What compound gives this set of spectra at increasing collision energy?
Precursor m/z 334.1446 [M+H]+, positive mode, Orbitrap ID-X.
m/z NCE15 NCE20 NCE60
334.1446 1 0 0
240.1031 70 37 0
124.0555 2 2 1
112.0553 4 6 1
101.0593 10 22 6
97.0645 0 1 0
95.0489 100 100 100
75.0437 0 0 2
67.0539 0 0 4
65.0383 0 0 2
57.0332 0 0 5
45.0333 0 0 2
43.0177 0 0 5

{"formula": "C18H20FNO4", "smiles": "Cc1ccc(CN(C(=O)C2OCCOC2C)c2ccc(F)cc2)o1"}
